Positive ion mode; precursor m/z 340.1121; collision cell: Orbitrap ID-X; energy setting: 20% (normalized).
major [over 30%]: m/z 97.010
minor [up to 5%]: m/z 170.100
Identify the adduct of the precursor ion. [M+H]+
Monoisotopic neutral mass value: 339.1060
Candidate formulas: C15H18FN3O3S (-1.4 ppm), C10H21F3NO6P (-3.1 ppm), C17H22ClNO2S (-3.4 ppm); 38 CHNOPSFCl formulas within 5 ppm
Which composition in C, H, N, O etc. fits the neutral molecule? C17H22ClNO2S
Structure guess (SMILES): CCC(C)NCc1cc(Cl)c(OCc2cccs2)c(OC)c1
